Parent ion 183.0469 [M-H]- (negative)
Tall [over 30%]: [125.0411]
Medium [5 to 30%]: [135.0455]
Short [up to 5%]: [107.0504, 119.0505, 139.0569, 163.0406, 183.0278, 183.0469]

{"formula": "C9H9FO3", "precursor_ion": "C9H8FO3-", "fragments": "139.0569 C8H8FO-, 135.0455 C8H7O2-, 125.0411 C7H6FO-", "smiles": "Cc1ccc(F)c(OCC(=O)O)c1", "name": "2-(2-fluoro-5-methylphenoxy)acetic acid", "instrument": "Orbitrap ID-X", "collision_energy": "NCE 20%"}
